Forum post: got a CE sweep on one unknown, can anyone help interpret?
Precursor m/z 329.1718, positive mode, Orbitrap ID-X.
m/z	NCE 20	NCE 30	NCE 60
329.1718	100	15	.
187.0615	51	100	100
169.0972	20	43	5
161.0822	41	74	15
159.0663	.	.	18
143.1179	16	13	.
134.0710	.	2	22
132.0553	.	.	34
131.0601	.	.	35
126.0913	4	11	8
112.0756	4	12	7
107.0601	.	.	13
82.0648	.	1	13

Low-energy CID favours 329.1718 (C16H21N6O2+), whereas high-energy CID favours 187.0615 (C9H7N4O+).
1. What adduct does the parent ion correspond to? [M+H]+
2. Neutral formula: C16H20N6O2
3. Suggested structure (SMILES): CN1CC(CCNC(=O)Nc2cnn(-c3ccncc3)c2)CC1=O
4. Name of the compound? 3-[2-(1-methyl-5-oxopyrrolidin-3-yl)ethyl]-1-[1-(pyridin-4-yl)-1H-pyrazol-4-yl]urea
